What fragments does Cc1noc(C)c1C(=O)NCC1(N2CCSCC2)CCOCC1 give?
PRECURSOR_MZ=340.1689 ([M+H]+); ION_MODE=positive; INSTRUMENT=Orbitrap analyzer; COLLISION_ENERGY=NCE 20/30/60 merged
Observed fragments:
Major (> 30 %): 340.169 237.124 175.087 124.039 104.053 97.064 82.028. Moderate (5–30 %): 207.113 149.060 121.064 121.028 43.018.
